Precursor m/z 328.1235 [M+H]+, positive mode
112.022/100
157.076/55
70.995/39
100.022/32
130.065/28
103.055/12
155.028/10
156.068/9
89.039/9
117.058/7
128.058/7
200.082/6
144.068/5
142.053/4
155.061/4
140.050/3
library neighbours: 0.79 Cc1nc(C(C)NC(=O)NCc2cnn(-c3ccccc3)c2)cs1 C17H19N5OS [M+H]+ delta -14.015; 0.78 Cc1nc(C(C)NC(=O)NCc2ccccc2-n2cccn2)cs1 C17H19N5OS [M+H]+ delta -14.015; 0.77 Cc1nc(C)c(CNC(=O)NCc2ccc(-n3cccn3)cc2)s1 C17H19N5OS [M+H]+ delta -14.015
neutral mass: 327.1154
candidate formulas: C11H20F2N3O4P (+0.8 ppm), C16H17N5OS (+2.6 ppm), C10H20Cl2FN7 (+6.4 ppm), C15H16F3N3O2 (-9.9 ppm); 51 CHNOPSFCl formulas within 10 ppm
formula: C16H17N5OS
fragments: 200.082 C11H10N3O+, 157.076 C10H9N2+, 156.068 C10H8N2+, 155.028 C6H7N2OS+, 117.058 C8H7N+, 112.022 C5H6NS+, 100.022 C4H6NS+, 89.039 C7H5+
smiles: N(Cc1cnc(C)s1)C(=O)NCc1cccc(-n2cccn2)c1
instrument: Bruker timsTOF Pro 2
collision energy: 60 eV
ccs: 167.3
